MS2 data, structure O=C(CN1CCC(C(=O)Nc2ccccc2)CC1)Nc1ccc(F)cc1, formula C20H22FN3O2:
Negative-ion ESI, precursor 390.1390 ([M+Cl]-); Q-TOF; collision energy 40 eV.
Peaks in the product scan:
(167.0623 999) <C8H8FN2O->
(261.1052 226)
(92.0538 175)
(110.0408 122) <C6H5FN->
(124.0781 104)
(354.1617 68) <C20H21FN3O2->
(92.0508 64) <C6H6N->
(124.0754 26) <C7H10NO->
(174.0913 23) <C11H12NO->
(174.0939 23)
(168.0599 21)
